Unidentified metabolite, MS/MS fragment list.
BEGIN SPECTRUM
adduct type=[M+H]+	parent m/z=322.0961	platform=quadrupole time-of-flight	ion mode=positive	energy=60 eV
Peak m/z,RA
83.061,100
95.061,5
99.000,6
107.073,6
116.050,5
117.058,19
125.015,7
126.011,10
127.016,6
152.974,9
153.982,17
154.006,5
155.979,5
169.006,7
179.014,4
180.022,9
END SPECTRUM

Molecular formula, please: C15H16ClN3O3. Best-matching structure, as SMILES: O=C(CCn1cc(C)cn1)Nc1cc(Cl)cc(C(=O)OC)c1.
